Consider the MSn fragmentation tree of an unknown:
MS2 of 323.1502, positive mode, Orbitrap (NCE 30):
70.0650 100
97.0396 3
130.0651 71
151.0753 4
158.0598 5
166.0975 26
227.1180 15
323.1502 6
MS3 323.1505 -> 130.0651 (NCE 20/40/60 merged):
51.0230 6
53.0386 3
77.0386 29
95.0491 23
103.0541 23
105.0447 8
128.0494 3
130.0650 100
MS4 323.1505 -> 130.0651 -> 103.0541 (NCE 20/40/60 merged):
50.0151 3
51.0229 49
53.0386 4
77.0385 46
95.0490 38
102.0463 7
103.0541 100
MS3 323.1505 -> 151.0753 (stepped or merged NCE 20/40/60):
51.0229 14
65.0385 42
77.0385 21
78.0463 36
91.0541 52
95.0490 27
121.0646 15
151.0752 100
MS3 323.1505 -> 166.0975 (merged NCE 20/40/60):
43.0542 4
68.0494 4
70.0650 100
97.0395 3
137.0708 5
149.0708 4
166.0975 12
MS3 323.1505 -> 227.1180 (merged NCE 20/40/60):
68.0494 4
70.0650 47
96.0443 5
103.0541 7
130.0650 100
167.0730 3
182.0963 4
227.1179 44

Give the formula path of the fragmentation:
C18H19N4O2+ -(C9H11N3O2)-> C9H8N+ -(CHN)-> C8H7+
C18H19N4O2+ -(C10H7NO)-> C8H12N3O+
C18H19N4O2+ -(C4H4N2O)-> C14H15N2O+
{"adduct": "[M+H]+", "formula": "C18H18N4O2", "smiles": "O=C(Cc1c[nH]c2ccccc12)N1CCC(Oc2cnccn2)C1"}
